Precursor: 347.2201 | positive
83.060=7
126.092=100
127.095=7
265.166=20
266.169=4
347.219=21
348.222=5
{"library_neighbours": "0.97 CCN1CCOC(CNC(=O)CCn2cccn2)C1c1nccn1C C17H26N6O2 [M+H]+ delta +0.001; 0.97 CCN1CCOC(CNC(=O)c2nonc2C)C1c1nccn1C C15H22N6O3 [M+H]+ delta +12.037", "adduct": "[M+H]+", "candidate_formulas": "C17H26N6O2 (+3.2 ppm), C22H28F2O (+5.8 ppm), C25H27F (+9.1 ppm); 27 CHNOPSFCl formulas within 10 ppm", "formula": "C17H26N6O2", "precursor_ion": "C17H27N6O2+", "smiles": "n1(C)cc(CC(=O)NCC2OCCN(CC)C2c2nccn2C)cn1", "name": "N-{[(2S,3S)-4-ethyl-3-(1-methyl-1H-imidazol-2-yl)morpholin-2-yl]methyl}-2-(1-methyl-1H-pyrazol-4-yl)acetamide", "instrument": "Bruker timsTOF Pro 2", "collision_energy": "20 eV", "ccs": "178.9"}
